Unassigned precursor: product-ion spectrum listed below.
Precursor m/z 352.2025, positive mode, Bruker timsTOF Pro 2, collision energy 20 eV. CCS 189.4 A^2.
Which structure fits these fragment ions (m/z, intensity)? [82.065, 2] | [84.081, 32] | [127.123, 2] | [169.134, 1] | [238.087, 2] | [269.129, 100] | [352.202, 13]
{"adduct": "[M+H]+", "formula": "C21H25N3O2", "smiles": "COc1ccc2ccccc2c1-c1cc(CN(C)C2CCNCC2)on1", "name": "N-{[3-(2-methoxynaphthalen-1-yl)-1,2-oxazol-5-yl]methyl}-N-methylpiperidin-4-amine"}
